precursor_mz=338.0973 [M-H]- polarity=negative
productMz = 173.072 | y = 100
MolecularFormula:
C18H17N3O2S
Annotation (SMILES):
c1cc(-c2nsc(NC(=O)c3cc(C)ccc3C)n2)ccc1OC
Instrument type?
Bruker timsTOF Pro 2
Which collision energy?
40 eV
CCS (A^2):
188.6
